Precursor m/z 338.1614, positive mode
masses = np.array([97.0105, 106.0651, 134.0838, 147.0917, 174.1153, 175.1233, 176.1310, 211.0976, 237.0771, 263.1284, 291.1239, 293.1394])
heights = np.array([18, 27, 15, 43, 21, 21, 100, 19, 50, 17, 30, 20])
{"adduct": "[M+H]+", "candidate_formulas": "C18H19N5O2 (+0.7 ppm), C14H24FNO7 (+1.3 ppm), C13H22F3N5S (-2.0 ppm), C13H19F4N5O (+4.6 ppm), C17H24ClN3O2 (-4.7 ppm); 19 CHNOPSFCl formulas within 5 ppm", "formula": "C18H19N5O2", "neutral_losses": "CH3NO (formamide (or NH3 + CO)) to 293.1394", "smiles": "NC1(C(=O)Nc2ccc3nc(-c4ccccn4)[nH]c3c2)CCOCC1", "instrument": "Orbitrap ID-X", "collision_energy": "NCE 60%"}
